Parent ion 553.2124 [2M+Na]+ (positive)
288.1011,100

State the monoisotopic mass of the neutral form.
265.1114
Which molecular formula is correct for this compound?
C14H16FNO3
Fragmentation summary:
288.1011 C14H16FNNaO3+
Instrument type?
Bruker timsTOF Pro 2
Energy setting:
40 eV
CCS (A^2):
227.1
